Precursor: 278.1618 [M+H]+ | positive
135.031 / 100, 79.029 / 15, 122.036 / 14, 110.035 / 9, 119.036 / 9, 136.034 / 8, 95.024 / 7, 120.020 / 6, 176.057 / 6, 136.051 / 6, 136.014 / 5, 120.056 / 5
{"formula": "C13H19N5O2", "fragments": "176.057 C7H6N5O+, 135.031 C5H3N4O+, 120.020 C5H2N3O+, 119.036 C5H3N4+", "smiles": "CCC1CN(c2nc(=O)c3cn[nH]c3[nH]2)CC(CC)O1", "name": "6-(2,6-diethylmorpholin-4-yl)-1H,4H,7H-pyrazolo[3,4-d]pyrimidin-4-one", "instrument": "Bruker timsTOF Pro 2", "collision_energy": "60 eV", "ccs": "168.2"}
